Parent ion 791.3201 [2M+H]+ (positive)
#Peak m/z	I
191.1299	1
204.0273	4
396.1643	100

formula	C18H20F3N5O2
precursor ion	C36H41F6N10O4+
fragments	396.1643 C18H21F3N5O2+
smiles	O=C(c1ccc(OCC(F)(F)F)nc1)N1CCC(c2nnc3n2CCC3)CC1
name	5-(4-{5H,6H,7H-pyrrolo[2,1-c][1,2,4]triazol-3-yl}piperidine-1-carbonyl)-2-(2,2,2-trifluoroethoxy)pyridine
instrument	Bruker timsTOF Pro 2
collision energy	stepped 20/40/60 eV
ccs	265.7
